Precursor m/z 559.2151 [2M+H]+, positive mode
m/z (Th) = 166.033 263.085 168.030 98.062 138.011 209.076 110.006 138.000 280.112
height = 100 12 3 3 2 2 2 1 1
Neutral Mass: 279.1041
Formula: C13H17N3O2S
Smiles: CCSc1ccc(C(=O)NC2CCC(=O)NC2)cn1
Instrument: Bruker timsTOF Pro 2
Collision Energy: 60 eV
Ccs: 243.1
